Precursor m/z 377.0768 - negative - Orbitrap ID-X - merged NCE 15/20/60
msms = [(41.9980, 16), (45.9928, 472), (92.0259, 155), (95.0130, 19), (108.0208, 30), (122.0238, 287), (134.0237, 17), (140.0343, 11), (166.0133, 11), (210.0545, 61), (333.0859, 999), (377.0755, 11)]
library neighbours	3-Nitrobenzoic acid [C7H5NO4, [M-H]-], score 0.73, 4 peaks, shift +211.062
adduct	[M-H]-
formula	C20H14N2O6
precursor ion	C20H13N2O6-
fragments	333.0859 C19H13N2O4-; 122.0238 C6H4NO2-; 45.9928 NO2-
class	Anilides
smiles	c1(C(=O)Nc2ccc(Oc3ccccc3)cc2)cccc([N+](=O)[O-])c1C(=O)O
